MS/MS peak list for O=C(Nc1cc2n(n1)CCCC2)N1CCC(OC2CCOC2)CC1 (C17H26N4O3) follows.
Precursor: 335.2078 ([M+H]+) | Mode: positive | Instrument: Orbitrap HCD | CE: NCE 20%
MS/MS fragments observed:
71.0488(5) 84.0805(12) 91.0539(9) 99.0802(2) 100.0755(9) 128.0704(5) 164.0818(32) 168.0809(3) 172.1332(30) 198.1125(4) 214.0867(4) 279.1251(14) 335.2075(100)
